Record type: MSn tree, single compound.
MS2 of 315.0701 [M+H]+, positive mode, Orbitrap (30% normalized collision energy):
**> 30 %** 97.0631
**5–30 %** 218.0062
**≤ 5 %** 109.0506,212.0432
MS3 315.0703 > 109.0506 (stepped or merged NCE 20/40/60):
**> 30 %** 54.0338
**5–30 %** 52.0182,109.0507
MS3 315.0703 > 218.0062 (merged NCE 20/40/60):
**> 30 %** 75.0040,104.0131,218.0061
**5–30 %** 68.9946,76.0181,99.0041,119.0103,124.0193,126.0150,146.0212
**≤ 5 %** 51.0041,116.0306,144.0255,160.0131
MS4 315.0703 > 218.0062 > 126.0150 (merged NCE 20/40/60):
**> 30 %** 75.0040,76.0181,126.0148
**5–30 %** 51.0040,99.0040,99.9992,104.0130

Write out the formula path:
C12H10F3N4O3+ -(C4H7N3)-> C8H3F3NO3+ -(C2HFO3)-> C6H2F2N+
1. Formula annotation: C12H9F3N4O3
2. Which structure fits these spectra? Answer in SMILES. Cn1ccc(NC(=O)c2ccc(C(F)(F)F)cc2[N+](=O)[O-])n1
3. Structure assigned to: N-(1-methyl-1H-pyrazol-3-yl)-2-nitro-4-(trifluoromethyl)benzamide
